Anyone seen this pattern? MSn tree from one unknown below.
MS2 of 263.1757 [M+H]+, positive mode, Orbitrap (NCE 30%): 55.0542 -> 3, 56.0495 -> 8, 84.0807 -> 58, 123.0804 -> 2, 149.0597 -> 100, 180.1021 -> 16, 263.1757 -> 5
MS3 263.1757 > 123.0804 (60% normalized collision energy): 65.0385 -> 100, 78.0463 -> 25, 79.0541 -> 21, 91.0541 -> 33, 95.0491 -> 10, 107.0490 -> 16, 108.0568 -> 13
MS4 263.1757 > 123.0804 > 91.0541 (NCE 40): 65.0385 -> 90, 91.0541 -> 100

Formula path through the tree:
C15H23N2O2+ -(C7H12N2O)-> C8H11O+ -(CH4O)-> C7H7+
FORMULA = C15H22N2O2
SMILES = COc1cc(C(=O)N(C)C2CCNCC2)ccc1C
